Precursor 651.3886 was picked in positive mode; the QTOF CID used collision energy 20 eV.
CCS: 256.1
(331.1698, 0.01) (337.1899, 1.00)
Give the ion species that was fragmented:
[2M+Na]+
Theoretical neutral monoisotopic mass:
314.1994
Elemental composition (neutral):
C19H26N2O2
What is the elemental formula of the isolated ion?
C38H52N4NaO4+
